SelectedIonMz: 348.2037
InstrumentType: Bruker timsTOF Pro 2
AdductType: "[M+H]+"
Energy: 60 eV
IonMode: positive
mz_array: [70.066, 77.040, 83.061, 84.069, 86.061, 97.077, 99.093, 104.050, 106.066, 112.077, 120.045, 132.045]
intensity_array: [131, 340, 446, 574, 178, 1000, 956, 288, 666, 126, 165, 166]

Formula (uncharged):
C17H25N5O3
Which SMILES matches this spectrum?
CCOCC(O)CN1CCN(C(=O)Cn2nnc3ccccc32)CC1
